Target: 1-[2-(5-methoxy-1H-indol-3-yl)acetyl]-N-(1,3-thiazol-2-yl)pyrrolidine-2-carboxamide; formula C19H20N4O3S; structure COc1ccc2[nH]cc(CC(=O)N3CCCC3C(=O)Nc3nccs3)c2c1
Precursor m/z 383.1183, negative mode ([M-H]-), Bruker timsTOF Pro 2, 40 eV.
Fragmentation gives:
268.0843 3
196.0555 100 C8H10N3OS-
169.0445 2 C7H9N2OS-
162.0672 6
138.0676 8
99.0022 4 C3H3N2S-
CCS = 190.8
